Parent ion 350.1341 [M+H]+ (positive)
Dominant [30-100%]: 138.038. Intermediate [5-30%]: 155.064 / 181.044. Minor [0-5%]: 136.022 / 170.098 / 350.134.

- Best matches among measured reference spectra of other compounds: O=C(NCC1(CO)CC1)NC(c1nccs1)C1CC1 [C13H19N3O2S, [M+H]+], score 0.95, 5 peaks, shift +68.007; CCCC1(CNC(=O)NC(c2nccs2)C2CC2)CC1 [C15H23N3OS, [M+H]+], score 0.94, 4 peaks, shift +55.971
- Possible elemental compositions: C17H20FN3O2S (+2.3 ppm), C13H20FN3O7 (-4.9 ppm), C17H15N7O2 (-5.4 ppm), C13H24Cl2F3N3 (-8.9 ppm), C10H25FN3O5PS (+9.1 ppm); 76 CHNOPSFCl formulas within 10 ppm
- Write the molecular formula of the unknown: C17H20FN3O2S
- Give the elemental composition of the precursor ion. C17H21FN3O2S+
- Main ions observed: 170.098 C9H13FNO+
- What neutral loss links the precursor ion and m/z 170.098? C8H8N2OS
- Best-matching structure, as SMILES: CC(COc1cccc(F)c1)NC(=O)NC(c1nccs1)C1CC1
- MS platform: Bruker timsTOF Pro 2
- Which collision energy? 20 eV
- CCS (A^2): 178.2
